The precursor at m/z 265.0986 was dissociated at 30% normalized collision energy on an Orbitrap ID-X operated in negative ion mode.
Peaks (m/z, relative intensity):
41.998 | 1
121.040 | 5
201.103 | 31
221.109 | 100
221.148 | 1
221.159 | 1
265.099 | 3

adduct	[M-H]-
precursor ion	C13H14FN2O3-
formula	C13H15FN2O3
groups	carboxylic acid; amide; pyridine
smiles	O=C(O)c1cncc(C(=O)NC2CCCCC2F)c1
